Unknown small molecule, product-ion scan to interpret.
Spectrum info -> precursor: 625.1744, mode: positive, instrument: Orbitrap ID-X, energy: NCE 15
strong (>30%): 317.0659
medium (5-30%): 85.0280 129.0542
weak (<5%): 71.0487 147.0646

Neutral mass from [M+H]+: 625.1744 - 1.0073 = 624.1671 Da.
Candidate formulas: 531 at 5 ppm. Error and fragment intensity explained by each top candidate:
C23H31F6N2O9P 0.0 ppm, 100%
C22H28ClF3N8O8 +0.1 ppm, 100%
C36H24F4N2O4 -0.2 ppm, 100%
C34H21FN8O4 +0.2 ppm, 100%
C28H32O16 -3.1 ppm, 100%
Candidate C28H32O16 preferred (-3.1 ppm, RDBE 13); candidates such as C36H24F4N2O4 achieve the same coverage only with more heteroatom kinds.
Consistent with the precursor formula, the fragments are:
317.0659 C16H13O7+, loss of C12H20O9
129.0542 C6H9O3+, loss of C22H24O13
85.0280 C4H5O2+, loss of C24H28O14
71.0487 C4H7O+, loss of C24H26O15
Class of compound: Phenylpropanoids and polyketides > Flavonoids > Flavonoid glycosides
Spectrum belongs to Isorhamnetin 3-neohesperidoside (C28H32O16); structure given as COc1cc(-c2oc3cc(O)cc(O)c3c(=O)c2OC2OC(CO)C(O)C(O)C2OC2OC(C)C(O)C(O)C2O)ccc1O.
